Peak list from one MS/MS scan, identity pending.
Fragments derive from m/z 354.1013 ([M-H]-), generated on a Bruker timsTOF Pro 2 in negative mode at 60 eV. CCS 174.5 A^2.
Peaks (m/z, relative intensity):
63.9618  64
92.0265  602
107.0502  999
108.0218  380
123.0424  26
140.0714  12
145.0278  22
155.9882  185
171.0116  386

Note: [M-H]- assumed; M = 354.1013 + 1.0073 = 355.1086 Da.
Accurate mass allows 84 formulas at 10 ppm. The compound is C16H21NO6S (-1.1 ppm, 7 rings plus double bonds).
Annotated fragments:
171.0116 C7H7O3S-, loss of C9H13NO3
155.9882 C6H4O3S-, loss of C10H16NO3
108.0218 C6H4O2-, loss of C10H16NO4S
107.0502 C7H7O-, loss of C9H13NO5S
92.0265 C6H4O-, loss of C10H16NO5S
63.9618 O2S-, loss of C16H20NO4
Cleaved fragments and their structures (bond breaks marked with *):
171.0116 *S(=O)(=O)c1ccc(OC)cc1
155.9882 *Oc1ccc(S(*)(=O)=O)cc1
107.0502 *c1ccc(OC)cc1
92.0265 *Oc1ccc(*)cc1
The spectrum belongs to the C16H21NO6S compound COc1ccc(S(=O)(=O)CC(C)C(=O)N2CCCC2C(=O)O)cc1.
